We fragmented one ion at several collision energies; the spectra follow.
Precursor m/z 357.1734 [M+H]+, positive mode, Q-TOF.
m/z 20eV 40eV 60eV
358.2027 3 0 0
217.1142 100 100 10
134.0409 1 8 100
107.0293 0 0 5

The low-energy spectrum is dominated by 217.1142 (C13H14FN2+), the high-energy spectrum by 134.0409 (C8H5FN+).
List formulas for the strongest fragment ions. 217.1142 C13H14FN2+; 134.0409 C8H5FN+. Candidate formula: C19H21FN4O2. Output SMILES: N#Cc1ccc(F)c(CN2CCCCC2c2nnc(C3CCCO3)o2)c1.
